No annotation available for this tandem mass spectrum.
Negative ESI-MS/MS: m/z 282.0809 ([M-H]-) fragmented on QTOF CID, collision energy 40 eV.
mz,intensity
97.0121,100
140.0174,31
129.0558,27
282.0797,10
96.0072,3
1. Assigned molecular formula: C13H17NO4S
2. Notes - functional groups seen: carboxylic acid, amide, thiophene
3. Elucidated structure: Cc1ccc(C(=O)NCC2(C(=O)O)CCOCC2)s1
